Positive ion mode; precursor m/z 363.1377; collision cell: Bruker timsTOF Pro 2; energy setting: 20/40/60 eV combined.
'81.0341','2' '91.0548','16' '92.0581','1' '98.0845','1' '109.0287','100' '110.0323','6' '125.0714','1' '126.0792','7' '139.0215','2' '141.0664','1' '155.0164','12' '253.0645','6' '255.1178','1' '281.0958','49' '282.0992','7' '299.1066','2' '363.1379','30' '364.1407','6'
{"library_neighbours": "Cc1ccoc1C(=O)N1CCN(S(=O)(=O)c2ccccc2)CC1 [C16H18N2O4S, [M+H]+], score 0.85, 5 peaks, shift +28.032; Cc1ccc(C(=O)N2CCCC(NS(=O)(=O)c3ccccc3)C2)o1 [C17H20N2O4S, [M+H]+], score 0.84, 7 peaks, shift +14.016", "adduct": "[M+H]+", "neutral_mass": "362.1300", "formula": "C18H22N2O4S", "precursor_ion": "C18H23N2O4S+", "smiles": "Cc1ccc(S(=O)(=O)N2CCCN(C(=O)c3occc3C)CC2)cc1"}
